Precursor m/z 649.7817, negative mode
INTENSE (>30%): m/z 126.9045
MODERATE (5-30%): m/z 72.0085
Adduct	[M-H]-
Neutral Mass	650.7901
Formula	C15H12I3NO4
Precursor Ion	C15H11I3NO4-
Fragments	126.9045 I-, 72.0085 C2H2NO2-
Diagnostic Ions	126.9045 = iodide
Class	Amino acids, peptides, and analogues
Np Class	Amino acids and Peptides / Small peptides / Aminoacids
Smiles	c1(I)cc(Oc2c(I)cc(CC(N)C(=O)O)cc2I)ccc1O
Name	liothyronine
Main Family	Hominidae
Instrument	Orbitrap ID-X, MSn scans merged into one pseudo-MS2
Collision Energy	merged NCE 20/30/40/60
